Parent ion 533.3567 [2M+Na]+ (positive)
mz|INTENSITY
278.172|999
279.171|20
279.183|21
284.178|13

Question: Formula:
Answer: C14H25NO3
Question: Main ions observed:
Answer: 278.172 C14H25NNaO3+
Question: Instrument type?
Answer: Bruker timsTOF Pro 2
Question: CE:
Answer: 20 eV
Question: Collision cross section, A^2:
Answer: 241.9
